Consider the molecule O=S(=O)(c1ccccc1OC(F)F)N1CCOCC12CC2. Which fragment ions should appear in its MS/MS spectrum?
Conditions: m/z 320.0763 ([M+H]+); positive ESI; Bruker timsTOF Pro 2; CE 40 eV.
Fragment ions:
{68.0495 / 24 C4H6N+, 70.0657 / 13 C4H8N+, 95.0298 / 100, 96.0811 / 24 C6H10N+, 111.0244 / 18, 112.0766 / 39 C6H10NO+, 115.0368 / 12 C6H5F2+, 123.0358 / 11 C3H9NO2S+, 140.0276 / 20, 145.0535 / 11, 183.0102 / 11, 206.9944 / 12 C7H5F2O3S+}
Collision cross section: 157.2
